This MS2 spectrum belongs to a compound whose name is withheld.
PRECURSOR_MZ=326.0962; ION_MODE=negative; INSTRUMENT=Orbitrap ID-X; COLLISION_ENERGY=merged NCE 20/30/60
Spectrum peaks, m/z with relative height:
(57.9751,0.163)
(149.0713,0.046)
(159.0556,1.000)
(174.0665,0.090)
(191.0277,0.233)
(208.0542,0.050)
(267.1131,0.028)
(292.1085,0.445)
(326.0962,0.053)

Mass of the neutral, [M-H]- basis: 326.0962 + 1.0073 = 327.1035 Da
Formula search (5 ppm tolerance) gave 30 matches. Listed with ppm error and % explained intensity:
C12H18ClN7S +0.6 ppm, 100%
C17H17N3O2S -2.1 ppm, 100%
C8H19FN7O2PS -2.4 ppm, 100%
C10H14FN9OS +2.7 ppm, 77%
Equal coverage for C17H17N3O2S and C12H18ClN7S in the MS/MS; the formula we report is C17H17N3O2S (-2.1 ppm, RDBE 11).
Can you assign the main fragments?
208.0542 C9H10N3OS-, loss of C8H6O
191.0277 C9H7N2OS-, loss of C8H9NO
149.0713 C8H9N2O-, loss of C9H7NOS
57.9751 CNS-, loss of C16H16N2O2
Explained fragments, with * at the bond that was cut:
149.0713 *NNC(=O)Cc1ccccc1
Structure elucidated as Cc1cccc(C(=O)NC(=S)NNC(=O)Cc2ccccc2)c1; its formula is C17H17N3O2S.
